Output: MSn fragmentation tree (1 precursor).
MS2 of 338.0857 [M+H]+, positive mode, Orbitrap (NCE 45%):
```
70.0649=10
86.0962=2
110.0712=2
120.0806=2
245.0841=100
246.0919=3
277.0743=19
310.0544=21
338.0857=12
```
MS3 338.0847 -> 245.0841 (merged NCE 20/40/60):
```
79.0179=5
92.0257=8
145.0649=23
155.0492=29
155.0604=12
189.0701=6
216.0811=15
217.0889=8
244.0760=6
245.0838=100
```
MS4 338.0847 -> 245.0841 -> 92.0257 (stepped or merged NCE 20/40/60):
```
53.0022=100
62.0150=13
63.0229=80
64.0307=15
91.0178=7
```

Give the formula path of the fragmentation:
C19H16NO3S+ -(C2H5O2S)-> C17H11NO+
{"formula": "C19H15NO3S", "smiles": "CCS(=O)(=O)c1ccc2oc(-c3ccc4ccccc4c3)nc2c1", "name": "Ezutromid"}
